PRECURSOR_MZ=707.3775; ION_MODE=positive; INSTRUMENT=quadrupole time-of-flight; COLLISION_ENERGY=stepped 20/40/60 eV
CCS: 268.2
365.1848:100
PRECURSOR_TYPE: [2M+Na]+
Which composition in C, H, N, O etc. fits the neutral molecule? C20H26N2O3
Parent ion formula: C40H52N4NaO6+
